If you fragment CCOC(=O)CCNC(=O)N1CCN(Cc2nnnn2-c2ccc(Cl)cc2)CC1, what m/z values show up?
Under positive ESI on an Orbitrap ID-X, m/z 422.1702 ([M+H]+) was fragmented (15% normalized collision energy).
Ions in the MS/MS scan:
99.092 | 60 / 242.150 | 68 / 279.112 | 100 / 422.170 | 2
